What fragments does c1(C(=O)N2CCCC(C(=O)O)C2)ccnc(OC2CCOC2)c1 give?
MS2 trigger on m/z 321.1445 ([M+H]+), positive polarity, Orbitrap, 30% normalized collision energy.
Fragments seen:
small (0-5%): 303.134	291.134	43.054	275.139
medium (5-30%): 122.023	321.144	192.065
large (30-100%): 251.102	233.092	205.097	71.049
